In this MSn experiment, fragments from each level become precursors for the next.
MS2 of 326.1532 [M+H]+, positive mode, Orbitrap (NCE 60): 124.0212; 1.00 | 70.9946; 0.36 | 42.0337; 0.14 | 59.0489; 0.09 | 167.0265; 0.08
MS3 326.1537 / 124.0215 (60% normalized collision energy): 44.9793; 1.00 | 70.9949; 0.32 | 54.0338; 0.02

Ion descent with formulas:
C15H24N3O3S+, minus C9H18N2O3 gives C6H6NS+
1. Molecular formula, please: C15H23N3O3S
2. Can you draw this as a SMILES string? COC(C)c1nc(CNC(=O)N2CCC3(CCO3)CC2)cs1
